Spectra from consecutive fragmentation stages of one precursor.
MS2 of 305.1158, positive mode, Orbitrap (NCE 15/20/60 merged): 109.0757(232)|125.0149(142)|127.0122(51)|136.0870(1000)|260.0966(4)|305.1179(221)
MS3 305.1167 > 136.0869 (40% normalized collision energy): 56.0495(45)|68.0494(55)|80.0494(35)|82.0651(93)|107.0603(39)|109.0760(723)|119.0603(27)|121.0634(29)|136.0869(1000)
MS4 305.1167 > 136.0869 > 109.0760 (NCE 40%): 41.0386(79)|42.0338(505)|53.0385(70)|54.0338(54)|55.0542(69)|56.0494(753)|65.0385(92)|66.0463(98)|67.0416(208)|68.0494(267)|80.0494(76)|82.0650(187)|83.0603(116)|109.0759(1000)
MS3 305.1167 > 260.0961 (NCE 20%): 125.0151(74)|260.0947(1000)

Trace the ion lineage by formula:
C15H18ClN4O+ -(C8H8ClNO)-> C7H10N3+ -(CHN)-> C6H9N2+
C15H18ClN4O+ -(CH3NO)-> C14H15ClN3+
1. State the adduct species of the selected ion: [M+H]+
2. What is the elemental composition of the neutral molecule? C15H17ClN4O
3. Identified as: N-[(4-chlorophenyl)methyl]-1-methyl-1H,4H,5H,6H,7H-pyrazolo[4,3-c]pyridine-4-carboxamide
4. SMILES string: Cn1ncc2c1CCNC2C(=O)NCc1ccc(Cl)cc1
